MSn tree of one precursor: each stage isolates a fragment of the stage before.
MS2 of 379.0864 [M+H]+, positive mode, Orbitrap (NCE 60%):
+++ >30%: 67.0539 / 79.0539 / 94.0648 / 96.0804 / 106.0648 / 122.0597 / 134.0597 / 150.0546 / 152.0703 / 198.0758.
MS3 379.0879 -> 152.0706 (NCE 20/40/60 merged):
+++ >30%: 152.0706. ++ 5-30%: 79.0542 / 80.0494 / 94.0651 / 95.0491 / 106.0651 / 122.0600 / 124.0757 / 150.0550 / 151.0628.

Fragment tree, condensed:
C18H20ClN2O3S+ -(C10H10ClNOS)-> C8H10NO2+
1. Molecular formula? C18H19ClN2O3S
2. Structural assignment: O=C(c1coc(C2CCOCC2)n1)N1CCCSc2ccc(Cl)cc21
